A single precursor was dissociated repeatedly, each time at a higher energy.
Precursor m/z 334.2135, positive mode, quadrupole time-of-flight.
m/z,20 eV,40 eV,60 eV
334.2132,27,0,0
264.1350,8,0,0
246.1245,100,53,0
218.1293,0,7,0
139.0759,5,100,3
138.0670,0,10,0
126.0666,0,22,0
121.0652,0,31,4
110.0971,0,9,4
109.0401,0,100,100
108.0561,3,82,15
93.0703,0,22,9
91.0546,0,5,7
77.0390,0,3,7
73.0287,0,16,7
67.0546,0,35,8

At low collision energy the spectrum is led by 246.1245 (C13H16N3O2+); at high energy, 109.0401 (C5H5N2O+) takes over.
Determine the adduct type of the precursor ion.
[M+H]+
Major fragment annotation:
246.1245 C13H16N3O2+, 139.0759 C8H11O2+, 138.0670 C6H8N3O+, 126.0666 C5H8N3O+, 121.0652 C8H9O+, 109.0401 C5H5N2O+, 108.0561 C5H6N3+, 93.0703 C7H9+
Provide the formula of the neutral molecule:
C18H27N3O3
Elucidated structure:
CCC(CC)n1nc(C)cc1C(=O)NC1CC2CCC1(C(=O)O)C2
